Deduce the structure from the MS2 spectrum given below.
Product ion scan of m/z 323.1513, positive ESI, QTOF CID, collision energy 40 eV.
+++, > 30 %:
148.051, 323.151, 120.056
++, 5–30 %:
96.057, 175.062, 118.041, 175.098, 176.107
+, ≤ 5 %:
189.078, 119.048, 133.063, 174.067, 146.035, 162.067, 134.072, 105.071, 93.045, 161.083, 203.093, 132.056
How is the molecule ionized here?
[M+H]+
Formula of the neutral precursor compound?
C18H18N4O2
What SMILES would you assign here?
CC1(c2ccccc2)CN(C(=O)c2ccc3nncn3c2)CCO1
